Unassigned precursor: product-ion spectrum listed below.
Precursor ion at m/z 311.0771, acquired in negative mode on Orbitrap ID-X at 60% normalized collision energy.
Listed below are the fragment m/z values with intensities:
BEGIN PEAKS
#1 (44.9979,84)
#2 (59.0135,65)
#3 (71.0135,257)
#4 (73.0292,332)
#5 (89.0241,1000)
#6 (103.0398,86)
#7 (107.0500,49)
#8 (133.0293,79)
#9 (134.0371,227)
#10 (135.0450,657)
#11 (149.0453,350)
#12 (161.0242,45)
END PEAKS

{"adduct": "[M-H]-", "formula": "C14H16O8", "np_class": "Shikimates and Phenylpropanoids > Phenylpropanoids (C6-C3) > Cinnamic acids and derivatives", "smiles": "C(=O)(C=Cc1ccc(O)c(O)c1)OC(C)(C(=O)O)C(O)CO", "name": "(2S,3S)-2-[(E)-3-(3,4-dihydroxyphenyl)prop-2-enoyl]oxy-3,4-dihydroxy-2-methylbutanoic acid", "reported_from": "Bidens pilosa"}
